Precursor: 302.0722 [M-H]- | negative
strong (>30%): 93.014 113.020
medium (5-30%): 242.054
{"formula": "C13H10F5N3", "precursor_ion": "C13H9F5N3-", "fragments": "242.054 C13H6F2N3-, 113.020 C6H3F2-, 93.014 C6H2F-", "groups": "benzene ring; pyrimidine; trifluoromethyl; aryl fluoride", "name": "N-[(2,6-difluorophenyl)methyl]-2-methyl-6-(trifluoromethyl)pyrimidin-4-amine", "smiles": "Cc1nc(NCc2c(F)cccc2F)cc(C(F)(F)F)n1", "instrument": "Orbitrap ID-X", "collision_energy": "60% (normalized)"}
